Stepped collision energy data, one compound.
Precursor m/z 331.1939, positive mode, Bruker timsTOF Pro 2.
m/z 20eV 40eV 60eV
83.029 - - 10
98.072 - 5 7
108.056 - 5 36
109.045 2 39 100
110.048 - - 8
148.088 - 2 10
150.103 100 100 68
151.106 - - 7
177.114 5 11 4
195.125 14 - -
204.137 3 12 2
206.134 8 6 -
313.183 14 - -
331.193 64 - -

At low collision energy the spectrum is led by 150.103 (C8H12N3+); at high energy, 109.045 (C7H6F+) takes over.
Q: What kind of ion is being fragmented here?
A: [M+H]+
Q: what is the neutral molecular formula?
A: C18H23FN4O
Q: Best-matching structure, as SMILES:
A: c1(F)ccccc1CC(C)NC1CCCN(c2ccn(C)n2)C1=O
